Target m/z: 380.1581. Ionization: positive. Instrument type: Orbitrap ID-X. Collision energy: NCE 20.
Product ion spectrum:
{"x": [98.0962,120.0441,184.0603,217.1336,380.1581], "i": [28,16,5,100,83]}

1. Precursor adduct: [M+H]+
2. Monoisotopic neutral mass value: 379.1508
3. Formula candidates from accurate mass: C14H26N3O7P (0.0 ppm), C10H22F4N7O2P (-0.1 ppm), C19H20F3N3O2 (+0.2 ppm), C18H31Cl2NOS (+1.3 ppm), C22H19F2N3O (+3.2 ppm); 49 CHNOPSFCl formulas within 5 ppm
4. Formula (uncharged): C19H20F3N3O2
5. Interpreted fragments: 217.1336 C13H17N2O+, 120.0441 C7H6NO+, 98.0962 C6H12N+
6. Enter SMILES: O=C(Cc1cccnc1)N1CCCC(COc2ncccc2C(F)(F)F)C1
